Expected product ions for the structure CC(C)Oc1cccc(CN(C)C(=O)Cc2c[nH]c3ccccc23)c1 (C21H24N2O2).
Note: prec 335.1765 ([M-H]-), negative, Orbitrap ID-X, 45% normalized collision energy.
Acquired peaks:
293.1291 78 C18H17N2O2-
185.0711 27 C11H9N2O-
162.0553 15 C9H8NO2-
157.0527 22 C10H7NO-
156.0450 20 C10H6NO-
146.0605 72 C9H8NO-
136.0761 76 C8H10NO-
130.0657 40 C9H8N-
93.0341 100 C6H5O-
